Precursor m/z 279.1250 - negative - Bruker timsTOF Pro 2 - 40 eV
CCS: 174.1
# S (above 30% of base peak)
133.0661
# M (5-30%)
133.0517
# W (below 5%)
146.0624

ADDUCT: [M-H]-
CANDIDATE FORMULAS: C12H21FO6 (+0.2 ppm), C16H16N4O (-0.5 ppm), C16H24S2 (+1.2 ppm), C13H17FN4O2 (-4.6 ppm), C13H22F2O2S (+5.1 ppm); 20 CHNOPSFCl formulas within 10 ppm
FORMULA: C16H16N4O
GROUPS: phenol, nitrile, benzene ring
NAME: 3-(6-hydroxy-7-methyl-1,2,3,4-tetrahydroisoquinolin-2-yl)-6-methylpyrazine-2-carbonitrile
SMILES: Cc1cnc(N2CCc3cc(O)c(C)cc3C2)c(C#N)n1
